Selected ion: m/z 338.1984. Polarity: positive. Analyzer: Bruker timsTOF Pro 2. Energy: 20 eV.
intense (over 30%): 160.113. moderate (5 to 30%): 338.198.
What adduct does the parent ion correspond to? [M+H]+
Candidate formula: C19H23N5O
Can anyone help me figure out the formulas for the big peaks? 160.113 C11H14N+
What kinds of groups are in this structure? tertiary amine; aniline nitrogen; benzene ring; piperidine; pyrazole; pyrimidine
Structure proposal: CN(Cc1cc(=O)n2nccc2[nH]1)C1CCCN(c2ccccc2)C1
